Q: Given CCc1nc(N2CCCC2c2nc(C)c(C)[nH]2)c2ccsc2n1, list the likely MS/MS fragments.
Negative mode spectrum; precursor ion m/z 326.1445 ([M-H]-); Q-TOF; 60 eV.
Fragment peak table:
178.0445	999	C8H8N3S-
135.0922	476	C8H11N2-
121.9941	315
123.0017	258
95.9917	249
89.0147	90
133.0773	88	C8H9N2-
163.0198	81	C7H5N3S-
147.0929	30	C9H11N2-
176.0285	28	C8H6N3S-
97.0005	22
